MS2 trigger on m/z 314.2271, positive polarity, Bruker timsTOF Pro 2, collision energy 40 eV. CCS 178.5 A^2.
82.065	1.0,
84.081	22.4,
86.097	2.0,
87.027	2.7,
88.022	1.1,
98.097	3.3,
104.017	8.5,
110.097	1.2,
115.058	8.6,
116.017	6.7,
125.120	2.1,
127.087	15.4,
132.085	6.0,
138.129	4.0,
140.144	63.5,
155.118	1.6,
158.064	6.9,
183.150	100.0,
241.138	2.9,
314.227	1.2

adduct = [M+H]+
neutral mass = 313.2188
formula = C16H31N3OS
rdbe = 3
groups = tertiary amine, urea, thioether, piperidine
smiles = CCC1CN(C(=O)NC2CCN(CC(C)C)CC2)CCS1
name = 2-ethyl-N-[1-(2-methylpropyl)piperidin-4-yl]thiomorpholine-4-carboxamide
